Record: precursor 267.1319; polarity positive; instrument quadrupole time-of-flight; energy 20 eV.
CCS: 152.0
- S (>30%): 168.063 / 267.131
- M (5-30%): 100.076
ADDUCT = [M+H-H2O]+
NEUTRAL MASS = 284.1348
CANDIDATE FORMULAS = C12H23F2O3P (-0.3 ppm), C11H19F3N2O3 (+1.4 ppm), C9H16N8O3 (+2.3 ppm), C11H22F2N2O2S (-6.4 ppm), C12H26FO2PS (-8.2 ppm); 25 CHNOPSFCl formulas within 10 ppm
FORMULA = C11H19F3N2O3
FRAGMENTS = 168.063 C6H9F3NO+, 100.076 C5H10NO+
GROUPS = amide, alcohol, tertiary amine, morpholine, trifluoromethyl
SMILES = CC(C)(O)CNC(=O)C1COCCN1CC(F)(F)F
